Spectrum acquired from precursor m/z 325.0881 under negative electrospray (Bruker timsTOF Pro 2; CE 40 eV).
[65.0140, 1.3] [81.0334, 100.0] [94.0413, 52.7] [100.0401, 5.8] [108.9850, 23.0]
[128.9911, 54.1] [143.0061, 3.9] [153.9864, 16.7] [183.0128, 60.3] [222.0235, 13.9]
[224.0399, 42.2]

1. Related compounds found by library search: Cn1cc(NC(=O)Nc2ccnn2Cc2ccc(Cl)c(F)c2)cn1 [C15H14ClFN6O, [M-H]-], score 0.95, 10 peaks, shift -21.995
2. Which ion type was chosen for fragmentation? [M-H]-
3. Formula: C14H16ClFN4O2
4. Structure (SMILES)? CC(CO)NC(=O)Nc1ccnn1Cc1ccc(Cl)c(F)c1
